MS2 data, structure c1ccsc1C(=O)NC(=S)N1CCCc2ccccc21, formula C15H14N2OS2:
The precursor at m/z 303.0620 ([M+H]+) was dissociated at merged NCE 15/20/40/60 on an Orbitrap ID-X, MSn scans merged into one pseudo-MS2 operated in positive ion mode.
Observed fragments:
<pre>
* [106.0650] 100 (C7H8N+)
* [134.0962] 74 (C9H12N+)
* [176.0527] 71 (C10H10NS+)
* [148.0213] 59 (C8H6NS+)
* [110.9896] 40 (C5H3OS+)
* [143.0728] 37
* [121.0106] 24
* [115.0541] 14 (C9H7+)
* [303.0620] 13 (C15H15N2OS2+)
* [44.9793] 11 (CHS+)
* [79.0541] 10 (C6H7+)
</pre>
